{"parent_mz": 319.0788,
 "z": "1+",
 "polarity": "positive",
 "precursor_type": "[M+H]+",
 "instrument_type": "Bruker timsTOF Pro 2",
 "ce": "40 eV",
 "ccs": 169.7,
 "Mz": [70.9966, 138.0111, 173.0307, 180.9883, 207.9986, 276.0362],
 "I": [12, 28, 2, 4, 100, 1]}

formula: C15H15ClN4S
smiles: Clc1ccccc1-c1nc(CNCCn2cccn2)cs1
